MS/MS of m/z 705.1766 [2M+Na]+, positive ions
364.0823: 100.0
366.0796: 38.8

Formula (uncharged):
C18H16ClN3O2
Which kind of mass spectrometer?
Bruker timsTOF Pro 2
CE:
40 eV
CCS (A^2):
252.7
